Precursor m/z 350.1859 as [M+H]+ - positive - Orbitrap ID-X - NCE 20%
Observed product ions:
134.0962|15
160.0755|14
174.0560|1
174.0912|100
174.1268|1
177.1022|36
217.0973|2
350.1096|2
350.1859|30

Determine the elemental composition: C21H23N3O2
Structure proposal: C(=O)(NC1CC(=O)N(c2ccc(C)cc2)C1)N1CCCc2ccccc21
